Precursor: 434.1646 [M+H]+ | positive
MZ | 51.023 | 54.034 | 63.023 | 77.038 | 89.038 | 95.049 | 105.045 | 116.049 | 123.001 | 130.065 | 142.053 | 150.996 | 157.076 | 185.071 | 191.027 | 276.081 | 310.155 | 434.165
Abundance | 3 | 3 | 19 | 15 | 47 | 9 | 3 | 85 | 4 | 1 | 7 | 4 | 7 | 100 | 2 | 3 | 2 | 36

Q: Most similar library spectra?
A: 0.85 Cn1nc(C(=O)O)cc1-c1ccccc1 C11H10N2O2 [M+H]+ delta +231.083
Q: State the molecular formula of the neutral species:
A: C23H23N5O2S
Q: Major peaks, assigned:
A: 185.071 C11H9N2O+; 157.076 C10H9N2+; 150.996 C6H3N2OS+; 142.053 C9H6N2+; 123.001 C5H3N2S+; 95.049 C6H7O+; 77.038 C6H5+; 63.023 C5H3+
Q: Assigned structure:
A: Cn1nc(-c2ccccc2)cc1C(=O)N1CCCC(Cc2nc(-c3ccsc3)no2)C1
Q: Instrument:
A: Orbitrap ID-X, MSn scans merged into one pseudo-MS2
Q: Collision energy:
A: NCE 20/40/45/60 merged
